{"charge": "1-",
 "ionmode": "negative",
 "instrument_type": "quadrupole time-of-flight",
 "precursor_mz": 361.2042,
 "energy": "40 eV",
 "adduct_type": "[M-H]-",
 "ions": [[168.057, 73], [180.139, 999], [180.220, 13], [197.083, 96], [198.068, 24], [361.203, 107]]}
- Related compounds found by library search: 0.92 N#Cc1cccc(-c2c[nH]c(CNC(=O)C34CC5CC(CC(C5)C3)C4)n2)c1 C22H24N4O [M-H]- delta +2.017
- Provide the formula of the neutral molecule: C22H26N4O
- Deduce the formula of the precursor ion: C22H25N4O-
- MS2 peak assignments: 197.083 C11H9N4-; 180.139 C11H18NO-; 168.057 C10H6N3-
- rdbe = 12
- SMILES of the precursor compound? O=C(NCc1nc(-c2cccc(C#N)c2)c[nH]1)C1CCC2CCCCC2C1
- Compound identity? N-{[4-(3-cyanophenyl)-1H-imidazol-2-yl]methyl}-decahydronaphthalene-2-carboxamide
